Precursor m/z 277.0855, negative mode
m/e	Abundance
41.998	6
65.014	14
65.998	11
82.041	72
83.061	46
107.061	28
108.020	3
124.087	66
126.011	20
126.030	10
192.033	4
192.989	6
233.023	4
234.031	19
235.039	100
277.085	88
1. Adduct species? [M-H]-
2. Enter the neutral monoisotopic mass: 278.0934
3. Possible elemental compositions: C11H11FN6O2 (+0.1 ppm), C11H19FN2OS2 (+1.8 ppm), C13H15ClN4O (-2.4 ppm), C16H16F2S (-4.7 ppm); 19 CHNOPSFCl formulas within 5 ppm
4. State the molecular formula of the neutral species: C13H15ClN4O
5. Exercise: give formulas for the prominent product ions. 235.039 C10H8ClN4O-, 234.031 C10H7ClN4O-, 126.011 C6H5ClN-, 124.087 C6H10N3-, 107.061 C6H7N2-, 82.041 C3H4N3-, 65.014 C3HN2-, 41.998 CNO-
6. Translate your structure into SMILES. CC(C)n1ncc(C(=O)Nc2ccc(Cl)cc2)c1N
7. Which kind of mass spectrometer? Orbitrap ID-X
8. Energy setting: NCE 30
